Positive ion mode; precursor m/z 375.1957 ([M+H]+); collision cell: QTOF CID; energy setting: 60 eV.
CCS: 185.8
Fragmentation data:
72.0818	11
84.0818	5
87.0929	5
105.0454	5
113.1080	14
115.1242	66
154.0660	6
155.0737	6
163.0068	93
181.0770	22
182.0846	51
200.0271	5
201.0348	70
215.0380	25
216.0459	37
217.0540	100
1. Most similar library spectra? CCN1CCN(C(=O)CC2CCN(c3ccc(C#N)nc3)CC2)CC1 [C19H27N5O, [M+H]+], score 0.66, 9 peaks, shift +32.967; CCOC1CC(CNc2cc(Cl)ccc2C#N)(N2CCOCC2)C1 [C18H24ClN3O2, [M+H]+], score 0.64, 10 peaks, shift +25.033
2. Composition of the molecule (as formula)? C20H27ClN4O
3. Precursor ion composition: C20H28ClN4O+
4. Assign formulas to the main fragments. 217.0540 C12H10ClN2+; 163.0068 C8H4ClN2+; 115.1242 C6H15N2+
5. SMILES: CCN1CCN(C(=O)CC2CCN(c3c(Cl)cccc3C#N)CC2)CC1
6. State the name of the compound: 3-chloro-2-{4-[2-(4-ethylpiperazin-1-yl)-2-oxoethyl]piperidin-1-yl}benzonitrile
